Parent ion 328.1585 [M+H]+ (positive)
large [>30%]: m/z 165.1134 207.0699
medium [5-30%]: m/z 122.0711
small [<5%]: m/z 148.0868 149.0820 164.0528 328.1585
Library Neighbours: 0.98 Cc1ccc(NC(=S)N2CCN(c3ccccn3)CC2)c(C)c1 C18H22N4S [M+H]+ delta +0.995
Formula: C17H21N5S
Rdbe: 10
Smiles: Cc1cc(C)cc(NC(=S)N2CCN(c3ncccn3)CC2)c1
Instrument: Orbitrap ID-X
Collision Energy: NCE 20%
